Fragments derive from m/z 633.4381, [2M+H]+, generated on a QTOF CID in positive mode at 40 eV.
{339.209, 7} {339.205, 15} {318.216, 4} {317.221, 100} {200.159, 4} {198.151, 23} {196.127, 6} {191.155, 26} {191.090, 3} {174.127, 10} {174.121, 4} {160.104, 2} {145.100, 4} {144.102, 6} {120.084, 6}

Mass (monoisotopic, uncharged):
316.2151
What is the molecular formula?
C19H28N2O2
Library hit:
4-(3-ethyl-1-methyl-2,3,4,5-tetrahydro-1H-1,4-benzodiazepine-4-carbonyl)cyclohexan-1-ol
Candidate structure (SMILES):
CCC1CN(C)c2ccccc2CN1C(=O)C1CCC(O)CC1
